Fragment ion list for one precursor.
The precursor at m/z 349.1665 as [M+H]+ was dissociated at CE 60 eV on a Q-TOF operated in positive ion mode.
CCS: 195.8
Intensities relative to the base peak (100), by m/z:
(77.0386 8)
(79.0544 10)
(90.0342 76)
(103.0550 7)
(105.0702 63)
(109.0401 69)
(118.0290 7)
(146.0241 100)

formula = C20H20N4O2
name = 1-methyl-N-(2-{[(4-methylphenyl)methyl]carbamoyl}phenyl)-1H-pyrazole-5-carboxamide
smiles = Cc1ccc(CNC(=O)c2ccccc2NC(=O)c2ccnn2C)cc1
